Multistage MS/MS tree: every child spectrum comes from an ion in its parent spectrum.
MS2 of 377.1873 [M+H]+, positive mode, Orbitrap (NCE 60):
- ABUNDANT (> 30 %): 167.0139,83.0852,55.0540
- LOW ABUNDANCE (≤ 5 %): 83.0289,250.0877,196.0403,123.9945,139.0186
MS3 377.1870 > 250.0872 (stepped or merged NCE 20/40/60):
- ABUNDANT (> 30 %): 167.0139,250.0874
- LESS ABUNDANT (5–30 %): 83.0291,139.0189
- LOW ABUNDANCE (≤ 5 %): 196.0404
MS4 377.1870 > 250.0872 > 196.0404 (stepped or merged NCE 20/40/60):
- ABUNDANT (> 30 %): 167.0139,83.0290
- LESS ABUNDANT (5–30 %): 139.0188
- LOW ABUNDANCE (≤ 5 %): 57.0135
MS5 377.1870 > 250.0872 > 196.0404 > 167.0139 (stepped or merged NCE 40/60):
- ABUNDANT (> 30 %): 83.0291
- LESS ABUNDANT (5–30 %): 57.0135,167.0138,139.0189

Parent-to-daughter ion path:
C20H26FN2O4+ -(C7H13NO)-> C13H13FNO3+ -(C4H6)-> C9H7FNO3+ -(CH3N)-> C8H4FO3+
- MolecularFormula: C20H25FN2O4
- Annotated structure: O=C(O)c1ccc(C(=O)N2CCC(NC(=O)C3CCCCC3)CC2)c(F)c1
